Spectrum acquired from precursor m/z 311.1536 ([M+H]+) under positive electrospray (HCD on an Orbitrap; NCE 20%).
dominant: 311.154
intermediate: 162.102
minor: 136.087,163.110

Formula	C14H22N4O2S
Fragments	163.110 C9H13N3+; 162.102 C9H12N3+; 136.087 C7H10N3+
Smiles	Cc1cc(C)nc(N2CC(CN(C)S(=O)(=O)C3CC3)C2)n1
